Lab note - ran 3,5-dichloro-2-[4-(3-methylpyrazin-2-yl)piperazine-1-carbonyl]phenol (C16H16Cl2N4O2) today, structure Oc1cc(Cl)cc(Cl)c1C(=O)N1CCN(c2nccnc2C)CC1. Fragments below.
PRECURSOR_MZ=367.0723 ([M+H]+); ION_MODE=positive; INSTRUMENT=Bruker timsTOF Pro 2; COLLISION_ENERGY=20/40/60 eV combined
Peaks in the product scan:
major, >30%: 136.0876 [C7H10N3+] 179.1299 [C9H15N4+] | moderate, 5-30%: 95.0610 [C5H7N2+] 96.0686 [C5H8N2+] 188.9511 [C7H3Cl2O2+] 367.0732 [C16H17Cl2N4O2+] | minor, <5%: 85.0769 [C4H9N2+] 93.0452 [C5H5N2+] 109.0766 110.0719 [C5H8N3+] 132.9612 [C5H3Cl2+]
